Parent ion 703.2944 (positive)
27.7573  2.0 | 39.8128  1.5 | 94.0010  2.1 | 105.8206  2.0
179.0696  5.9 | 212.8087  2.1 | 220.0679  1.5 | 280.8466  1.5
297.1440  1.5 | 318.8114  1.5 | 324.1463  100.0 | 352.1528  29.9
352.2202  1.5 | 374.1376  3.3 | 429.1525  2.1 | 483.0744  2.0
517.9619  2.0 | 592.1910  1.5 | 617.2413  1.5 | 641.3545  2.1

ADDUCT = [2M+H]+
FORMULA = C17H17N7O2
NAME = 6-(morpholin-4-yl)-N-[3-(1H-1,2,3,4-tetrazol-1-yl)phenyl]pyridine-3-carboxamide
SMILES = O=C(Nc1cccc(-n2cnnn2)c1)c1ccc(N2CCOCC2)nc1
INSTRUMENT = Bruker timsTOF Pro 2
COLLISION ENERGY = stepped 20/40/60 eV
CCS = 274.3
